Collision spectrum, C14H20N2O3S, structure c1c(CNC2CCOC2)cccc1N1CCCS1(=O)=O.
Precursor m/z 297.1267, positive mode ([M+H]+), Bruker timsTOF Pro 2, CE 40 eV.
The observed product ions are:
210.0590:100[C10H12NO2S+] 146.0972:5[C10H12N+] 144.0817:3[C10H10N+] 131.0741:9[C9H9N+] 130.0668:4[C9H8N+] 129.0709:6[C10H9+] 128.0628:4[C10H8+] 119.0863:2 118.0659:61[C8H8N+] 117.0704:3[C9H9+] 91.0552:39[C7H7+]
